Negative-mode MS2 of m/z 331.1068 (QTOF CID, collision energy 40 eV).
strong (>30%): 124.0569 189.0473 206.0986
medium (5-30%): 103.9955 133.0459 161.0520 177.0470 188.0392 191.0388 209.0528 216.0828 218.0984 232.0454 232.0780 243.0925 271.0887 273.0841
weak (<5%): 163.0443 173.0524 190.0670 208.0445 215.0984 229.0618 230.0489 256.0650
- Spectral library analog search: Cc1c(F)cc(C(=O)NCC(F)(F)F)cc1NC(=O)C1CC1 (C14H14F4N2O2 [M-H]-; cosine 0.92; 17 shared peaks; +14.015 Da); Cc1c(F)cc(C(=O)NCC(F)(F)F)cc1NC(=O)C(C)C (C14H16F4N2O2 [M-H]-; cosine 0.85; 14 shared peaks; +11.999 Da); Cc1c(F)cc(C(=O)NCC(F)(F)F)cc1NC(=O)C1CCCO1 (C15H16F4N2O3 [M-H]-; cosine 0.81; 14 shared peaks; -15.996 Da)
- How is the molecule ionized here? [M-H]-
- Formula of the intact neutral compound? C15H16F4N2O2
- Translate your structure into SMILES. Cc1c(F)cc(C(=O)NCC(F)(F)F)cc1NC(=O)C1CC1C
- Molecule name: 3-fluoro-4-methyl-5-(2-methylcyclopropaneamido)-N-(2,2,2-trifluoroethyl)benzamide
